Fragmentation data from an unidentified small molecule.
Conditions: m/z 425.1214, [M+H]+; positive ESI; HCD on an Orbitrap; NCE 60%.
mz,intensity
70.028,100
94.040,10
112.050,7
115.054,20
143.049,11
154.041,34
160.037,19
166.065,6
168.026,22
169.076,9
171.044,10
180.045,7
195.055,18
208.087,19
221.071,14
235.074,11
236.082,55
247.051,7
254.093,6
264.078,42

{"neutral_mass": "424.1147", "precursor_ion": "C22H16F3N4O2+", "fragments": "264.078 C15H10N3O2+, 236.082 C14H10N3O+, 168.026 C8H4F2NO+", "formula": "C22H15F3N4O2", "rdbe": "16", "groups": "amide; aniline nitrogen; benzene ring; pyrimidine; trifluoromethyl", "smiles": "c1cc2c(C(=O)Nc3cccc(C(F)(F)F)c3)cccc2cc1Oc1ccnc(N)n1"}
